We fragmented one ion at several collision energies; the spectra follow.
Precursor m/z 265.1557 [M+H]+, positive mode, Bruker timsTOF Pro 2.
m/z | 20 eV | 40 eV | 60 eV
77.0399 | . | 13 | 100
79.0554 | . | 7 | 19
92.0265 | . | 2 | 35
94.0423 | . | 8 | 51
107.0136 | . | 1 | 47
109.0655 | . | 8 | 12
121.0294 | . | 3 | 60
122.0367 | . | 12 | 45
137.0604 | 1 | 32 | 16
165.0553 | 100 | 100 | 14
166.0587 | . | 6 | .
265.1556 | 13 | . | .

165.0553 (C9H9O3+) dominates at low energy and 77.0399 (C6H5+) at high energy.
FRAGMENTS: 165.0553 C9H9O3+; 137.0604 C8H9O2+; 122.0367 C7H6O2+; 121.0294 C7H5O2+; 109.0655 C7H9O+; 94.0423 C6H6O+; 92.0265 C6H4O+; 79.0554 C6H7+
FORMULA: C14H20N2O3
SMILES: COc1ccc(C(=O)N2CCC(CN)C2)cc1OC
